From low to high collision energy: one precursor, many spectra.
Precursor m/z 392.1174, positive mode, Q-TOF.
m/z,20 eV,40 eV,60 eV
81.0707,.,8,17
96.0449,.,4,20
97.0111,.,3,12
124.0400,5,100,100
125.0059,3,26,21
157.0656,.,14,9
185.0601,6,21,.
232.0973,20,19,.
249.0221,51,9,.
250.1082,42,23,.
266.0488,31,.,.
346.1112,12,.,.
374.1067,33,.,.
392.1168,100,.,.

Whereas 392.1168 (C19H22NO6S+) is the most intense fragment under gentle conditions, 124.0400 (C6H6NO2+) prevails under harsh ones.
Question: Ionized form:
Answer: [M+H]+
Question: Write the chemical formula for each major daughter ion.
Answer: 374.1067 C19H20NO5S+, 346.1112 C18H20NO4S+, 266.0488 C12H12NO4S+, 250.1082 C13H16NO4+, 249.0221 C12H9O4S+, 232.0973 C13H14NO3+, 185.0601 C12H9O2+, 125.0059 C6H5OS+
Question: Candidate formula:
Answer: C19H21NO6S
Question: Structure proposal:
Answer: c1(S(=O)(=O)Cc2ccoc2C(=O)NC2CCC(C(=O)O)CC2)ccccc1
